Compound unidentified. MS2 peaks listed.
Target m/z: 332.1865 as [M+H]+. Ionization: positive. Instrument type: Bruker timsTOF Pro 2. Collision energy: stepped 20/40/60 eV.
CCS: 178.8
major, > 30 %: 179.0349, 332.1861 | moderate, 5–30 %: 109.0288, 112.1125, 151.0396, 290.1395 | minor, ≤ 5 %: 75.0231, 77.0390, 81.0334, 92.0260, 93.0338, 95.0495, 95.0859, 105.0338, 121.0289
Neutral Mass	331.1784
Precursor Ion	C19H26NO4+
Fragments	290.1395 C16H20NO4+; 179.0349 C9H7O4+; 151.0396 C8H7O3+
Diagnostic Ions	105.0338 = benzoyl; 77.0390 = phenyl
Formula	C19H25NO4
Rdbe	8
Groups	carboxylic acid, amide, benzene ring, piperidine
Smiles	C=CCC1N(C(=O)c2cccc(OCC(=O)O)c2)CCCC1(C)C
